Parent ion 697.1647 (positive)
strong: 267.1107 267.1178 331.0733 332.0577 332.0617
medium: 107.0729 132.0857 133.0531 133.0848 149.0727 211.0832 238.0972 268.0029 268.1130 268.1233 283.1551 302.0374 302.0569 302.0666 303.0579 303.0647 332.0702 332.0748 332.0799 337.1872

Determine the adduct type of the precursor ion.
[2M+H]+
Top-ranked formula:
C16H16N2O5S
Which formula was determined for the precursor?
C32H33N4O10S2+
Name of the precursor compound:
4-[(4-carbamoylphenyl)(methyl)sulfamoyl]-3-methylbenzoic acid
Proposed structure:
Cc1cc(C(=O)O)ccc1S(=O)(=O)N(C)c1ccc(C(N)=O)cc1
Instrument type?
Bruker timsTOF Pro 2
CE:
60 eV
CCS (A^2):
249.7
